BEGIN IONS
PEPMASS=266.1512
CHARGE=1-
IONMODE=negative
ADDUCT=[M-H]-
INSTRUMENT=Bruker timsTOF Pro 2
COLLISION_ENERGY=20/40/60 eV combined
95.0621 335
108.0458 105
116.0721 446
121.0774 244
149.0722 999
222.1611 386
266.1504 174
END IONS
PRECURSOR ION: C13H20N3O3-
FRAGMENTS: 222.1611 C12H20N3O-, 149.0722 C8H9N2O-, 121.0774 C7H9N2-, 116.0721 C5H10NO2-, 95.0621 C5H7N2-
FORMULA: C13H21N3O3
SMILES: CCCN(CC(=O)O)C(=O)C(C)n1nc(C)cc1C
